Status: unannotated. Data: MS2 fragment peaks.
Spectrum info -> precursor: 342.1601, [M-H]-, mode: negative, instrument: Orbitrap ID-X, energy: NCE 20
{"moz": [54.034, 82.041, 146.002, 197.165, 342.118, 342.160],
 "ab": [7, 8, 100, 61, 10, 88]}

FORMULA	C14H25N5O3S
SMILES	Cn1nncc1S(=O)(=O)N1CCCC(CNC(=O)C(C)(C)C)C1
